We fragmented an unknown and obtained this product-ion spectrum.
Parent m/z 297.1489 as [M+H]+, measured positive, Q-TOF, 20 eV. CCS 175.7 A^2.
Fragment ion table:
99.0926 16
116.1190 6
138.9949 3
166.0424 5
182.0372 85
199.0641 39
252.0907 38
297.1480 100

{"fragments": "252.0907 C12H15ClN3O+, 182.0372 C9H9ClNO+, 166.0424 C9H9ClN+, 116.1190 C5H14N3+, 99.0926 C5H11N2+", "formula": "C14H21ClN4O", "smiles": "CCNC(=NCCNC(=O)c1ccc(Cl)cc1)NCC"}
